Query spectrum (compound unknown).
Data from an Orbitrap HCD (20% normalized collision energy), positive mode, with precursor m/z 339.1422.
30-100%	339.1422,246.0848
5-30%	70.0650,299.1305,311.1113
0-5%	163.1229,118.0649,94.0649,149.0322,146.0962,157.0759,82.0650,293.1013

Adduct [M+H]+ -> M = 339.1422 - 1.0073 = 338.1349 Da
Elemental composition C16H17F3N4O (-1.5 ppm, RDBE 9), picked from 30 formulas within 5 ppm.
Reading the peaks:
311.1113 C14H14F3N4O+, loss of ethylene (C2H4)
299.1305 C16H16FN4O+, loss of F2H2
246.0848 C10H11F3N3O+, loss of C6H7N
163.1229 C10H15N2+, loss of C6H3F3N2O
70.0650 C4H8N+, loss of C12H10F3N3O; pyrrolinium (proline/pyrrolidine immonium)
Bond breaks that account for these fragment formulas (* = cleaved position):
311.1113 *C(CN(*)C(=O)Cn1ccc(C(F)(F)F)n1)Nc1ccccc1
246.0848 *C1CCN(C(=O)Cn2ccc(C(F)(F)F)n2)C1
163.1229 *N1CCC(Nc2ccccc2)C1
70.0650 *C1CCN(*)C1
Result: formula C16H17F3N4O, SMILES O=C(Cn1ccc(C(F)(F)F)n1)N1CCC(Nc2ccccc2)C1
